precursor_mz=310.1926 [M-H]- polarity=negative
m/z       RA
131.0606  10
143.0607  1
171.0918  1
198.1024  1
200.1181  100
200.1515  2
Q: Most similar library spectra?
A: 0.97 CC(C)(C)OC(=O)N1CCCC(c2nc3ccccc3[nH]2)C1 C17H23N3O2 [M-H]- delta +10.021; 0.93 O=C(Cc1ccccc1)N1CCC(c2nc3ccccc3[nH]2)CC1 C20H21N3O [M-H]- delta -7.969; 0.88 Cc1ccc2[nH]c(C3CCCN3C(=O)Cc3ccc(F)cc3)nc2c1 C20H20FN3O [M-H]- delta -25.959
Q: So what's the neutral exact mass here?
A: 311.1998
Q: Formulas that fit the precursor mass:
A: C19H25N3O (+0.4 ppm), C11H27ClFN7 (-0.6 ppm), C9H23F2N9O (+1.7 ppm), C11H29N5O3S (+2.5 ppm); 7 CHNOPSFCl formulas within 5 ppm
Q: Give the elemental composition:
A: C19H25N3O
Q: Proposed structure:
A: O=C(C1CCCCC1)N1CCCC(c2nc3ccccc3[nH]2)C1
Q: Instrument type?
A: Orbitrap ID-X
Q: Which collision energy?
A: 60% (normalized)
